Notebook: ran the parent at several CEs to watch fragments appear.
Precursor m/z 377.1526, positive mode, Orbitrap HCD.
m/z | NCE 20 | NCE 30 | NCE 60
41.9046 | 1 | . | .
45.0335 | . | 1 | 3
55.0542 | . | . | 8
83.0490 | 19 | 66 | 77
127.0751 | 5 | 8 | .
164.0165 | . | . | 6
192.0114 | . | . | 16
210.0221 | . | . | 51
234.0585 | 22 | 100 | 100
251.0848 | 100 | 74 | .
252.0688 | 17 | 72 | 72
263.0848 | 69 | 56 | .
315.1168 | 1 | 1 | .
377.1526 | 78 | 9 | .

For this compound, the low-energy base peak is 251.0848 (C12H15N2O2S+) and the high-energy base peak is 234.0585 (C12H12NO2S+).
{"adduct": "[M+H]+", "fragments": "263.0848 C13H15N2O2S+; 251.0848 C12H15N2O2S+; 234.0585 C12H12NO2S+; 192.0114 C9H6NO2S+; 83.0490 C5H7O+", "formula": "C19H24N2O4S", "smiles": "CCCn1ccc2sc(C)c(C(=O)N3CCC4(CC3)OCCO4)c2c1=O", "name": "3-{1,4-DIOXA-8-AZASPIRO[4.5]DECANE-8-CARBONYL}-2-METHYL-5-PROPYL-4H,5H-THIENO[3,2-C]PYRIDIN-4-ONE"}
